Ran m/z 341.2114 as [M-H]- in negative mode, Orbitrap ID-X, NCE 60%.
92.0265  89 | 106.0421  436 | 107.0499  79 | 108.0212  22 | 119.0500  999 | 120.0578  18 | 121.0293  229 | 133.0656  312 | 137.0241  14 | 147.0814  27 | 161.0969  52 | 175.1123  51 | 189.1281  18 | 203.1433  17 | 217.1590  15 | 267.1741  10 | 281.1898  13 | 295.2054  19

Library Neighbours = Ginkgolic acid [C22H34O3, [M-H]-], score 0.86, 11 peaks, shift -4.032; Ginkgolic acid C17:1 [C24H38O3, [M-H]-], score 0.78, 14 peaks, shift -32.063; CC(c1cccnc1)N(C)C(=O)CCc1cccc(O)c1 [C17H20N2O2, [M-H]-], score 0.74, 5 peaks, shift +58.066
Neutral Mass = 342.2195
Formula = C22H30O3
Smiles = C=CCC=CCC=CCCCCCCCc1cccc(O)c1C(=O)O
Name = 2-Hydroxy-6-pentadeca-8,11,14-trienylbenzoic acid
